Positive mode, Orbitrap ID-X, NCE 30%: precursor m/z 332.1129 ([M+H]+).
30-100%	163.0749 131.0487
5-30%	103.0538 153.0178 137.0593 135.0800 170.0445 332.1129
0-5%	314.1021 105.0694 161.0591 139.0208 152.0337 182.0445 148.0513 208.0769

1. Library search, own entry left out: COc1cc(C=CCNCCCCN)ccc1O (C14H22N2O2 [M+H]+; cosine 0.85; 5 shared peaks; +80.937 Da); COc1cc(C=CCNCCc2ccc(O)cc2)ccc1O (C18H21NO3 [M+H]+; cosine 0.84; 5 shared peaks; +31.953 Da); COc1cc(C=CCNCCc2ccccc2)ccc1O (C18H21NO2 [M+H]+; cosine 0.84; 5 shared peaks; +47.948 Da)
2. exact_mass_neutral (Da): 331.1056
3. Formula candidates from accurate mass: C17H17NO6 (+0.1 ppm), C13H14ClN9 (-1.3 ppm), C10H23ClN3O5P (-2.3 ppm), C12H20F3NO4S (-2.7 ppm), C10H14FN7O5 (+4.8 ppm); 33 CHNOPSFCl formulas within 5 ppm
4. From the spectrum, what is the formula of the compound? C17H17NO6
5. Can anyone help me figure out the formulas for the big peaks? 170.0445 C7H8NO4+, 163.0749 C10H11O2+, 153.0178 C7H5O4+, 137.0593 C8H9O2+, 135.0800 C9H11O+, 131.0487 C9H7O+, 103.0538 C8H7+
6. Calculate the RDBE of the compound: 10
7. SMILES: COc1cccc2c1OCC(NC(=O)c1cc(C)c(C(=O)O)o1)C2
